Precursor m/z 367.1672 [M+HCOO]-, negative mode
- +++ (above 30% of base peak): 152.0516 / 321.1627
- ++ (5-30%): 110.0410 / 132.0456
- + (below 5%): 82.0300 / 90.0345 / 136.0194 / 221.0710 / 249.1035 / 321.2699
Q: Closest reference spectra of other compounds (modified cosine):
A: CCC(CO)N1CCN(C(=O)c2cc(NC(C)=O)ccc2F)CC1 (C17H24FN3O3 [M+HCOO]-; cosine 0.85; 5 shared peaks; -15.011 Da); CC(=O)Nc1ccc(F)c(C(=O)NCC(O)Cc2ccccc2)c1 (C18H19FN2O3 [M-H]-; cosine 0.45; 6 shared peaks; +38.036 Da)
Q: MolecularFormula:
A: C17H23FN2O3
Q: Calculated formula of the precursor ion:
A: C18H24FN2O5-
Q: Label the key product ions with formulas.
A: 321.1627 C17H22FN2O3-, 152.0516 C8H7FNO-, 132.0456 C8H6NO-, 110.0410 C6H5FN-
Q: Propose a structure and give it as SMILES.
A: COC1(C)CC(NC(=O)c2cc(NC(C)=O)ccc2F)C1(C)C
Q: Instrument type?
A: Bruker timsTOF Pro 2
Q: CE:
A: stepped 20/40/60 eV
Q: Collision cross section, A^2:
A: 187.6
